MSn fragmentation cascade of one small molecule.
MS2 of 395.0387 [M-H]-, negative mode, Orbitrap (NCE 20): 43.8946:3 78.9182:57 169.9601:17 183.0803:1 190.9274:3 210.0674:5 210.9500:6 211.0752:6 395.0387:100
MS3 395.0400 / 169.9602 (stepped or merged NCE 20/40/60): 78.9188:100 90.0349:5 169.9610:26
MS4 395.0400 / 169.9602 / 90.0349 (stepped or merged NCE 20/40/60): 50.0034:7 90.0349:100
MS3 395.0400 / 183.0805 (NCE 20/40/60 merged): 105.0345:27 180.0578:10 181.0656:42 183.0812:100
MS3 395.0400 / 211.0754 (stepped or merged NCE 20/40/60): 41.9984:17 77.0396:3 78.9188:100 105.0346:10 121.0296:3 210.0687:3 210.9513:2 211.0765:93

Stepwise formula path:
C20H16BrN2O2-, minus C14H11NO2 gives C6H5BrN-, minus BrH gives C6H4N-
C20H16BrN2O2-, minus C7H5BrN2O gives C13H11O-
C20H16BrN2O2-, minus C6H5BrN2 gives C14H11O2-
{"formula": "C20H17BrN2O2", "smiles": "O=C(NNc1ccccc1Br)C(O)(c1ccccc1)c1ccccc1"}
